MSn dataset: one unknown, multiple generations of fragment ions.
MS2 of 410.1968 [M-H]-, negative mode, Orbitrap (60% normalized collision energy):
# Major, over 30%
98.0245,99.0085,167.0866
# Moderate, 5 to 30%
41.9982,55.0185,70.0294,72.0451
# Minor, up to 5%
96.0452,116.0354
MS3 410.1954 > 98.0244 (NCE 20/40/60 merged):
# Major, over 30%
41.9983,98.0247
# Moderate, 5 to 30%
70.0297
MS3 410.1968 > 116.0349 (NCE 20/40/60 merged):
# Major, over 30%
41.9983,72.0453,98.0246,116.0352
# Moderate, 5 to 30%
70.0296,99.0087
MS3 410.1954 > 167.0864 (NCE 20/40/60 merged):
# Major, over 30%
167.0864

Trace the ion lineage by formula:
C24H28NO5- -(C20H24O3)-> C4H4NO2-
C24H28NO5- -(C20H22O2)-> C4H6NO3-
C24H28NO5- -(C11H17NO5)-> C13H11-
1. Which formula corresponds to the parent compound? C24H29NO5
2. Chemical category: Biphenyls and derivatives
3. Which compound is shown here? Sacubitril
4. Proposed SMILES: CCOC(=O)C(C)CC(Cc1ccc(-c2ccccc2)cc1)NC(=O)CCC(=O)O
